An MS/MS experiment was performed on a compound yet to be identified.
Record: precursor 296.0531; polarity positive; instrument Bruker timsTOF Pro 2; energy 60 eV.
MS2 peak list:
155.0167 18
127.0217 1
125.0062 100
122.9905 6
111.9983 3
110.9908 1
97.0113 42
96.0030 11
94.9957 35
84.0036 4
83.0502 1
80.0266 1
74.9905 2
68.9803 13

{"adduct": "[M+H]+", "formula": "C12H13N3O2S2", "smiles": "C(Sc1nnc(C2CC2)[nH]1)c1cc(C(=O)OC)cs1"}
